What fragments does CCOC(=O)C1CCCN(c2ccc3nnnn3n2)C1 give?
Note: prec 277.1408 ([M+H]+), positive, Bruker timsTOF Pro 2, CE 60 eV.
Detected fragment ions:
m/z (Th)	intensity	Annotation
67.0550	5	C5H7+
70.0665	5	C4H8N+
77.0396	11	C6H5+
79.0298	4
80.0504	16	C5H6N+
82.0662	10	C5H8N+
84.0816	13	C5H10N+
91.0548	9	C7H7+
92.0496	8	C6H6N+
93.0581	10	C6H7N+
93.0710	5	C7H9+
94.0657	8	C6H8N+
103.0559	5	C8H7+
118.0656	6	C8H8N+
120.0817	29	C8H10N+
166.0871	100
